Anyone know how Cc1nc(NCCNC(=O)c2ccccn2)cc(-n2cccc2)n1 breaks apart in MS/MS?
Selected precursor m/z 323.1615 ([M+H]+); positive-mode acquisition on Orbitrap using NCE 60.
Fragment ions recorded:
m/z, intensidade (%)
201.114, 100
149.071, 82
96.044, 75
105.045, 68
124.039, 61
175.098, 49
117.045, 40
134.071, 13
68.049, 11
160.087, 11
44.050, 8
131.061, 6
45.034, 6
93.045, 6
133.076, 5
107.060, 5
244.120, 5
78.034, 5
80.049, 4
106.029, 4
